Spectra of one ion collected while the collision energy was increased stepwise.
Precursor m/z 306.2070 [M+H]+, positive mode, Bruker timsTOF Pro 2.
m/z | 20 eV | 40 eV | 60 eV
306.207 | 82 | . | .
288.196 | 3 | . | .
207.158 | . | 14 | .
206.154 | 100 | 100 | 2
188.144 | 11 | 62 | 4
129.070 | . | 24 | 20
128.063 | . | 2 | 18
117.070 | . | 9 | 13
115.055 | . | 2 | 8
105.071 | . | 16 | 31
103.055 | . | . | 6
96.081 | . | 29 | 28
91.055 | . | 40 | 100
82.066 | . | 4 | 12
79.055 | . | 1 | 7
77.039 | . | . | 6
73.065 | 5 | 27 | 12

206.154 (C13H20NO+) is most intense at low collision energy but is overtaken by 91.055 (C7H7+) at high collision energy.
1. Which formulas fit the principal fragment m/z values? 206.154 C13H20NO+, 188.144 C13H18N+, 129.070 C10H9+, 128.063 C10H8+, 117.070 C9H9+, 105.071 C8H9+, 96.081 C6H10N+, 91.055 C7H7+
2. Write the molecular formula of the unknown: C18H27NO3
3. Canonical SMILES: c1ccccc1CC1(CO)CCCN(C(=O)C(C)(C)CO)C1
